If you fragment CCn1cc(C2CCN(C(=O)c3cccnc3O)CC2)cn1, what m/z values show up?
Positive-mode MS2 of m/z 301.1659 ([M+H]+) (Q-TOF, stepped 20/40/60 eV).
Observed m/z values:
strong (>30%): 94.0296 [C5H4NO+] 122.0243 [C6H4NO2+] 180.1502 [C10H18N3+] 301.1667 [C16H21N4O2+]
medium (5-30%): 84.0817 [C5H10N+]
weak (<5%): 97.0769 [C5H9N2+]
